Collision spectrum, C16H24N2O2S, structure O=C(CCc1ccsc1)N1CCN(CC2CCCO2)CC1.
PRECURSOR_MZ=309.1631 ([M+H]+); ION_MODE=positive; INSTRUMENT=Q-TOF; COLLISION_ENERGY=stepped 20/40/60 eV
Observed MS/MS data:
mz rel_int assignment
77.0380 0.03 C6H5+
85.0638 0.03 C5H9O+
87.0909 0.07 C4H11N2+
97.0107 0.49 C5H5S+
105.0349 0.04
111.0261 0.10 C6H7S+
114.0936 0.03
171.1504 0.32 C9H19N2O+
171.1604 0.05
208.0769 0.03
249.1649 0.03
309.1634 1.00 C16H25N2O2S+
CCS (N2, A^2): 171.3
